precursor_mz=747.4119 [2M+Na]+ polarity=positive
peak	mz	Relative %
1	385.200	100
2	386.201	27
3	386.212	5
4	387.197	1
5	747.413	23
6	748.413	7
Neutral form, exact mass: 362.2107. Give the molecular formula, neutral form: C22H26N4O. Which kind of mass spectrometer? Bruker timsTOF Pro 2. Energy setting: 20 eV. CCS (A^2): 270.1.
